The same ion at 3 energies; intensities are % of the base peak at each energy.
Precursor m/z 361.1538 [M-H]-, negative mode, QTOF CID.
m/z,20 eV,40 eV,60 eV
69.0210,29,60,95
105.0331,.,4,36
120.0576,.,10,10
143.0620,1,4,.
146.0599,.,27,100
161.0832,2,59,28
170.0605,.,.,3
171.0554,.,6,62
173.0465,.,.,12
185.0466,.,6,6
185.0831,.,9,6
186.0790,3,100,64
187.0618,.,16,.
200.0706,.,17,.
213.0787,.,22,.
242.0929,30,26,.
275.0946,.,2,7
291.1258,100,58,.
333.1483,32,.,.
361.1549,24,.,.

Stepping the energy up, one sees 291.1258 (C17H15N4O-) lose its lead to 146.0599 (C9H8NO-).
{"fragments": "291.1258 C17H15N4O-, 213.0787 C11H9N4O-, 187.0618 C9H7N4O-, 186.0790 C9H8N5-, 173.0465 C8H5N4O-, 161.0832 C8H9N4-, 146.0599 C9H8NO-, 69.0210 CHN4-", "formula": "C18H18N8O", "smiles": "Cc1nn(C)c2ncc(NC(=O)C(Cc3ccccc3)n3cnnn3)cc12"}
